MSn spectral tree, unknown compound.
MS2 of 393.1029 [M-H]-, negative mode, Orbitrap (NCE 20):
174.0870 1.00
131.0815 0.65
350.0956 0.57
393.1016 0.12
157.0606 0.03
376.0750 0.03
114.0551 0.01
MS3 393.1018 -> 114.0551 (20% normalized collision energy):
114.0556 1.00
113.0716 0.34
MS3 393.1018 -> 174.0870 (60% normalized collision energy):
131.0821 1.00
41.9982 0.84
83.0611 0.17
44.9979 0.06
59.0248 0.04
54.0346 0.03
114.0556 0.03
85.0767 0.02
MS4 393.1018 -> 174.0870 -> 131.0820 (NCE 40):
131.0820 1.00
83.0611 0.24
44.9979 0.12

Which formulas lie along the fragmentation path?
C17H18FN4O4S- -(C12H10FN3O2S)-> C5H8NO2-
Write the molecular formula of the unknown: C17H19FN4O4S
Top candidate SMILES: NC(=O)NCCCC(NC(=O)Cc1csc(-c2ccccc2F)n1)C(=O)O
